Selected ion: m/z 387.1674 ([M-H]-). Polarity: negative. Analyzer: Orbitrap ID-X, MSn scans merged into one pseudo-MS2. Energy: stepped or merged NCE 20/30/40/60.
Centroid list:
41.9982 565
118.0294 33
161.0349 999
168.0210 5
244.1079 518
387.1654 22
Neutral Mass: 388.1747
Formula: C19H24N4O5
Rdbe: 10
Groups: ester, urea, benzene ring, piperidine, pyrimidine
Smiles: CCOC(=O)C(C)NC(=O)N1CCC(n2c(=O)[nH]c3ccccc3c2=O)CC1
